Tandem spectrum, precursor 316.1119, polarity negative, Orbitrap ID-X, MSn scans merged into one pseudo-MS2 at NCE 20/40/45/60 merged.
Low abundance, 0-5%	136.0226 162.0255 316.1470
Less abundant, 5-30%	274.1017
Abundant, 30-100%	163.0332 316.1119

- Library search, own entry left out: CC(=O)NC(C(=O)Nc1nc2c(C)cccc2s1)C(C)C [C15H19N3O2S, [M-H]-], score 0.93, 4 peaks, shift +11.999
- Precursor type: [M-H]-
- Molecule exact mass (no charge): 317.1198
- Possible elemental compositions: C16H19N3O2S (-2.0 ppm), C10H22Cl2FN5O (+2.0 ppm), C17H20NO3P (+3.5 ppm); 24 CHNOPSFCl formulas within 5 ppm
- What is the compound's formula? C16H19N3O2S
- Annotate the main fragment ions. 274.1017 C14H16N3OS-, 163.0332 C8H7N2S-
- What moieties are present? amide; benzene ring; piperidine; thiazole
- Identify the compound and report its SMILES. CC(=O)N1CCC(C(=O)Nc2nc3c(C)cccc3s2)CC1
